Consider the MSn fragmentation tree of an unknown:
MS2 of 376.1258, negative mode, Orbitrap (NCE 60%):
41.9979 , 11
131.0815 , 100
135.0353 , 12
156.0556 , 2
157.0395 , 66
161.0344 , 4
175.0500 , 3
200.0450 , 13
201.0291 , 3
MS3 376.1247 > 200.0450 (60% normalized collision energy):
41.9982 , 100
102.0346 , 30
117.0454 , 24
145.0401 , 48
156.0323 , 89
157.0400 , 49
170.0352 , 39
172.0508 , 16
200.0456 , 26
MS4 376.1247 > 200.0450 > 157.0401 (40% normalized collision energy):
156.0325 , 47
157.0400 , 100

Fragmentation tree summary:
C16H18N5O6- -(C6H12N2O4)-> C10H6N3O2- -(CHNO)-> C9H5N2O-
Question: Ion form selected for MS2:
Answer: [M-H]-
Question: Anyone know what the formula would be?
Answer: C16H19N5O6
Question: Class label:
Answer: Carboxylic acids and derivatives
Question: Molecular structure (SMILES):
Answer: NC(=O)NCCCC(NC(=O)Cn1c(=O)[nH]c2ccccc2c1=O)C(=O)O
